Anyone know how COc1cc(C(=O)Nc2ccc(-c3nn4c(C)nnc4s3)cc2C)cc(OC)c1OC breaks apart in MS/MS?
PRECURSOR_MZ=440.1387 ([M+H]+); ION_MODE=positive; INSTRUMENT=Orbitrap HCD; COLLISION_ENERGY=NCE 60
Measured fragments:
+++ (above 30% of base peak): [195.0648]
++ (5-30%): [79.0540, 109.0645, 124.0515, 139.0750, 152.0465, 167.0700, 185.0806]
